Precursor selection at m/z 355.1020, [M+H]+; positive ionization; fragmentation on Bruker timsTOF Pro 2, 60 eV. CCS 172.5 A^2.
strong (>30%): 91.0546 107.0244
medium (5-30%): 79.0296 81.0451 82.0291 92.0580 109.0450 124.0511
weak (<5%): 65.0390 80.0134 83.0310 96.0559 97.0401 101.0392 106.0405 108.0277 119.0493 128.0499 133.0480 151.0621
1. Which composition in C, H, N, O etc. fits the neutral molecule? C15H13F3N4O3
2. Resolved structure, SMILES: Cc1noc2ncnc(NC(CO)c3ccccc3OC(F)(F)F)c12
